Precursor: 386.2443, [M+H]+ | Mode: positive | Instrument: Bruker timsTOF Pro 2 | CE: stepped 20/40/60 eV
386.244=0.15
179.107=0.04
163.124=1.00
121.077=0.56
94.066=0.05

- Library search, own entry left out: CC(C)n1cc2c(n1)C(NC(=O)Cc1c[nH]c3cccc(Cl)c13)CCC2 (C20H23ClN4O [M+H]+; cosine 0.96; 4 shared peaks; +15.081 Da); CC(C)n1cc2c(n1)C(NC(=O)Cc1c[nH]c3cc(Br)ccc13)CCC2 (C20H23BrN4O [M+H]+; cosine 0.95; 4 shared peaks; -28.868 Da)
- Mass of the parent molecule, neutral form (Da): 385.2365
- Provide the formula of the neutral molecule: C22H31N3O3
- MS2 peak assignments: 179.107 C11H15O2+; 163.124 C10H15N2+; 121.077 C7H9N2+; 94.066 C6H8N+
- Going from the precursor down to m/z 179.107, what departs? C11H17N3O
- Output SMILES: COc1ccc(C(C)(C)C(=O)NC2CCCc3cn(C(C)C)nc32)cc1OC
